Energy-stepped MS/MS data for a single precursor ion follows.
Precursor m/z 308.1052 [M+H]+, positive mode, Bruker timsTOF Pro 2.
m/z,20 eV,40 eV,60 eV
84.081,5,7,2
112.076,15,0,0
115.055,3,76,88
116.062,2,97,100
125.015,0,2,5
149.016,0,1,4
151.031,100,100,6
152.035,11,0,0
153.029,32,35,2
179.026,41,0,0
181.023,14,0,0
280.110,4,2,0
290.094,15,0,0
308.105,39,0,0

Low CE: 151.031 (C9H8Cl+) most intense. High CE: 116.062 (C9H8+) most intense.
{"fragments": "290.094 C16H17ClNO2+; 179.026 C10H8ClO+; 151.031 C9H8Cl+; 116.062 C9H8+; 115.055 C9H7+; 112.076 C6H10NO+", "formula": "C16H18ClNO3", "smiles": "O=C(O)C1CCCN(C(=O)C2(c3ccc(Cl)cc3)CC2)C1"}
